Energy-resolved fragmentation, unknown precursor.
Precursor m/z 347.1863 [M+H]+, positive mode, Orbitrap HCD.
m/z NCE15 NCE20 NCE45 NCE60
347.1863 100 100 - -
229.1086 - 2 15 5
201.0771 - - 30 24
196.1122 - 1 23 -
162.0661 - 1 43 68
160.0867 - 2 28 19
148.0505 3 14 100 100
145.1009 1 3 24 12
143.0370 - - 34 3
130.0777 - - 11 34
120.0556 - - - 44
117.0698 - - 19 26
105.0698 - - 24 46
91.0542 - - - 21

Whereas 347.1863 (C21H23N4O+) is the most intense fragment under gentle conditions, 148.0505 (C7H6N3O+) prevails under harsh ones.
Fragments	229.1086 C12H13N4O+; 201.0771 C10H9N4O+; 196.1122 C14H14N+; 148.0505 C7H6N3O+; 145.1009 C11H13+; 130.0777 C10H10+; 120.0556 C6H6N3+; 117.0698 C9H9+
Formula	C21H22N4O
Smiles	Cc1ccccc1C1CC(N(C(=O)c2cnc3nccn3c2)C2CC2)C1
